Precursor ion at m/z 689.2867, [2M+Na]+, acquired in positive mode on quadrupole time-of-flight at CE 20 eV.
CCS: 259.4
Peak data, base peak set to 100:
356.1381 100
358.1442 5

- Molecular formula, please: C17H20FN3O3
- Assign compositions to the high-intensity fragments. 356.1381 C17H20FN3NaO3+
- rdbe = 9
